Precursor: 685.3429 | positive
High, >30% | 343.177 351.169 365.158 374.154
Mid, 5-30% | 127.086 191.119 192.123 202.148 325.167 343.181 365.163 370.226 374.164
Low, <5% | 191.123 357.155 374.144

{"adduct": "[2M+H]+", "formula": "C18H22N4O3", "fragments": "343.177 C18H23N4O3+; 191.119 C11H15N2O+; 127.086 C6H11N2O+", "smiles": "Cc1ccc(N2CCC(NC(=O)NCc3nc(C)c(C)o3)C2=O)cc1", "instrument": "Bruker timsTOF Pro 2", "collision_energy": "40 eV", "ccs": "257.0"}
